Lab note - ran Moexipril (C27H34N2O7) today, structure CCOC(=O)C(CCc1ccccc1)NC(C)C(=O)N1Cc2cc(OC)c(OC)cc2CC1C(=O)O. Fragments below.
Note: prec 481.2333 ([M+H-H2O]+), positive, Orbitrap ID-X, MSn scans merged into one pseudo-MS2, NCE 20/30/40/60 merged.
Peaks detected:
291.1337 546
192.1016 467
190.0860 200
161.0833 288
146.0599 183
117.0696 999
115.0541 374
91.0540 388
